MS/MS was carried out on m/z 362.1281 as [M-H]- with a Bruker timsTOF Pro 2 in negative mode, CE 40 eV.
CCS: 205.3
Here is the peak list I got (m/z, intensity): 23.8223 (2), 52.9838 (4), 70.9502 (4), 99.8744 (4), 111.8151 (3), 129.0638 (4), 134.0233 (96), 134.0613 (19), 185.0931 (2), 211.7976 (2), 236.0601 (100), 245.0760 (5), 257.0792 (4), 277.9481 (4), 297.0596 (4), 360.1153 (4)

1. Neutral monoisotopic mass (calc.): 363.1331
2. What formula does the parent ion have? C19H16N5O3-
3. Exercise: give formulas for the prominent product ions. 134.0613 C8H8NO-
4. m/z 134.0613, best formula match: C8H8NO-
5. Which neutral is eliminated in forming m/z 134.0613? C11H8N4O2
6. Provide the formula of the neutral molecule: C19H17N5O3
7. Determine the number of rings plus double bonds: 14
8. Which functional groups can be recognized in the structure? amide, aniline nitrogen, benzene ring, pyrimidine
9. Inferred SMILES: NC(=O)COc1cccc(NC(=O)c2ccc(Nc3ncccn3)cc2)c1
